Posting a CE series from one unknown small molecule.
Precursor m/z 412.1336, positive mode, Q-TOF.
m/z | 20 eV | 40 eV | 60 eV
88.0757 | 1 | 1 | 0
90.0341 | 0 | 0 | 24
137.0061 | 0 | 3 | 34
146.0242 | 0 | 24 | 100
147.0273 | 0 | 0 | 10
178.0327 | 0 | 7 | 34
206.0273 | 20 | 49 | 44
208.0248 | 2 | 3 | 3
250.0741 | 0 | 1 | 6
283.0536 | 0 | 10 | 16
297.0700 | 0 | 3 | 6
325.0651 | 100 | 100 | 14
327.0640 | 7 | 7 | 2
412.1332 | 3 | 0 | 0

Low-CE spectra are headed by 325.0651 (C17H13N2O3S+); high-CE spectra are headed by 146.0242 (C8H4NO2+).
PRECURSOR_TYPE: [M+H]+. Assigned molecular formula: C21H21N3O4S. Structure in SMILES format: Cc1ccc(-c2nc(C)c(C(=O)Nc3ccccc3C(=O)N3CCOCC3)s2)o1.
